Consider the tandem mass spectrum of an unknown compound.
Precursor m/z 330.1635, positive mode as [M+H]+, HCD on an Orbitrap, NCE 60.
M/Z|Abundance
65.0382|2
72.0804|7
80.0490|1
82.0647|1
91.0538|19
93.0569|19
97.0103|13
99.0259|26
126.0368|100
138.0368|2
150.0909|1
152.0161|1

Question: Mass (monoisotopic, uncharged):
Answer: 329.1562
Question: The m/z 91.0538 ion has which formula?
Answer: C7H7+
Question: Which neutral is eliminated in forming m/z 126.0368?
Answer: C12H16N2O
Question: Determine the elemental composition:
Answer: C18H23N3OS
Question: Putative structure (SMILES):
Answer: c1ccccc1CNC(=O)NCC(c1ccsc1)N1CCCC1
